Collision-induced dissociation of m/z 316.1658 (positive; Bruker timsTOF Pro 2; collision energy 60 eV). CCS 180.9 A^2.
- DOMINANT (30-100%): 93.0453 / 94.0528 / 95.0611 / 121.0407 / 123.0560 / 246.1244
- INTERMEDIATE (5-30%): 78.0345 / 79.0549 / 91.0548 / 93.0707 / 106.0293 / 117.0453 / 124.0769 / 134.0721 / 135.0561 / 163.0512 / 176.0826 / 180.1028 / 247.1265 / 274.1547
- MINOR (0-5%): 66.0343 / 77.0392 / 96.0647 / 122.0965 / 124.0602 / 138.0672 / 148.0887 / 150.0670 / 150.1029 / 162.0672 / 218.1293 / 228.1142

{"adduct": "[M+H]+", "formula": "C17H21N3O3", "smiles": "CC(=O)Nc1cc(C(=O)N2CC3(CCC3)C3COCC32)ccn1"}
